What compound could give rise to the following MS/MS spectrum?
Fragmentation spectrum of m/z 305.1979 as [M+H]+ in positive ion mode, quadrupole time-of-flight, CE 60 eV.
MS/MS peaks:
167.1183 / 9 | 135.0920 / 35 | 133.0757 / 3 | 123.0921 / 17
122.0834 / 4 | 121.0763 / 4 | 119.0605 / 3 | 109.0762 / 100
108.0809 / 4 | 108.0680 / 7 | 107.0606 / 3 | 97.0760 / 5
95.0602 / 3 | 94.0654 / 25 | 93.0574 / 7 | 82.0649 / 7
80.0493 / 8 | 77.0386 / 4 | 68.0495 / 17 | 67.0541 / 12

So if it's [M+H]+, the molecule itself is 305.1979 - 1.0073 = 304.1906 Da.
Neutral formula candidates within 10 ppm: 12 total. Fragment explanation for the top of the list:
C9H24N10S 0.0 ppm, 93%
C16H24N4O2 +2.3 ppm, 97%
C9H21FN10O +7.4 ppm, 99%
C11H22F2N8 -9.6 ppm, 95%
Fragment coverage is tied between C16H24N4O2 and C9H21FN10O; the assignment is C16H24N4O2 (+2.3 ppm, RDBE 7).
Explaining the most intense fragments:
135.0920 C8H11N2+, loss of C8H14N2O2
123.0921 C7H11N2+, loss of C9H14N2O2
109.0762 C6H9N2+, loss of C10H16N2O2
94.0654 C6H8N+, loss of C10H17N3O2
68.0495 C4H6N+, loss of C12H19N3O2
Correct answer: COCCn1nc(C)c(CNC(=O)C2(C#N)CCCC2)c1C with formula C16H24N4O2
